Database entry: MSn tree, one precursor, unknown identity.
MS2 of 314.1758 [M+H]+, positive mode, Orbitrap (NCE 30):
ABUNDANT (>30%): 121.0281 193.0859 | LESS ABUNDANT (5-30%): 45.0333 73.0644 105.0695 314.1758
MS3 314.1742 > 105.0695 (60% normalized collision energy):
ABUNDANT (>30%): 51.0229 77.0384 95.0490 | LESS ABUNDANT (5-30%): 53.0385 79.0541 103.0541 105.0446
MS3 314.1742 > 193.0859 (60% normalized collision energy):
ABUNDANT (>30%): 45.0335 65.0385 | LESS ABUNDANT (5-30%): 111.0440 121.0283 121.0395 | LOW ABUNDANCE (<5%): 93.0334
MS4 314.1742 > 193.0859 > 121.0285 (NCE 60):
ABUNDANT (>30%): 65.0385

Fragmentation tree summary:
C19H24NO3+ -(C11H15NO3)-> C8H9+
C19H24NO3+ -(C8H11N)-> C11H13O3+ -(C4H8O)-> C7H5O2+
Q: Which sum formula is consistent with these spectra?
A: C19H23NO3
Q: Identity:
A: 4-(2-ethoxyethoxy)-N-(2-phenylethyl)benzamide
Q: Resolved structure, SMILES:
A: C(CNC(=O)c1ccc(OCCOCC)cc1)c1ccccc1
